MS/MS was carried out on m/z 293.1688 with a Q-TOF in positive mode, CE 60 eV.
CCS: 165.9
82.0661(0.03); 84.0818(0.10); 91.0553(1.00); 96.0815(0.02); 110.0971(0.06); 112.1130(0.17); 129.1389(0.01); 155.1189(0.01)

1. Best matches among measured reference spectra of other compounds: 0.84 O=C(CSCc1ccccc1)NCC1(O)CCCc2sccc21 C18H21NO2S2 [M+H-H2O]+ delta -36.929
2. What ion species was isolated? [M+H]+
3. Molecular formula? C16H24N2OS
4. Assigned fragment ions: 112.1130 C7H14N+, 91.0553 C7H7+, 84.0818 C5H10N+
5. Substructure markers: 91.0553 = benzyl/tropylium, 84.0818 = tetrahydropyridinium (piperidine type)
6. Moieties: amide, tertiary amine, thioether, benzene ring, piperidine
7. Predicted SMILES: CCN1CCC(NC(=O)CSCc2ccccc2)CC1
